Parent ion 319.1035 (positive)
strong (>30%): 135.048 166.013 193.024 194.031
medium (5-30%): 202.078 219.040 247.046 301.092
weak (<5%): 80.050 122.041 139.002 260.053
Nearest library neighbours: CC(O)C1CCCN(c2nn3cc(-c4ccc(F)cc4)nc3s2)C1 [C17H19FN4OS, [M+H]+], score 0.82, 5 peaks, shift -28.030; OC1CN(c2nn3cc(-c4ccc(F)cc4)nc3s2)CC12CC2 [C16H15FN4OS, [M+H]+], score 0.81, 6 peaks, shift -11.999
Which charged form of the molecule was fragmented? [M+H]+
Candidate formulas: C12H22ClF2O3P (-0.3 ppm), C15H15FN4OS (+3.7 ppm), C18H14N4S (+7.2 ppm), C12H21F3O2S2 (+8.5 ppm); 66 CHNOPSFCl formulas within 10 ppm
Formula: C15H15FN4OS
Putative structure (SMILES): OC(CNc1nn2cc(-c3ccc(F)cc3)nc2s1)C1CC1
Instrument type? Bruker timsTOF Pro 2
CE: 40 eV
